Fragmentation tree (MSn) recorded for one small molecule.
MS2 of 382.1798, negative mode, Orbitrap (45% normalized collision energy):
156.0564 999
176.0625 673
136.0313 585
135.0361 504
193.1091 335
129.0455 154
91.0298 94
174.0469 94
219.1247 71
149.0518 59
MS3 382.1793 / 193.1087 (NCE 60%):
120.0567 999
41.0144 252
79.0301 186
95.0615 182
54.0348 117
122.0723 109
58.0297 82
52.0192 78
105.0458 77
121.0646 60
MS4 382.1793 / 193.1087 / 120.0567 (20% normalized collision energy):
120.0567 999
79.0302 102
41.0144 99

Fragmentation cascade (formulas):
C19H21FN7O-, minus C10H8FN3 gives C9H13N4O-, minus C3H7NO gives C6H6N3-
Adduct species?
[M-H]-
Molecular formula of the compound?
C19H22FN7O
Annotation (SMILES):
Cc1nc(C(=O)N(C)C)nc(N2CCC(Nc3ncc(C#N)cc3F)C2)c1C
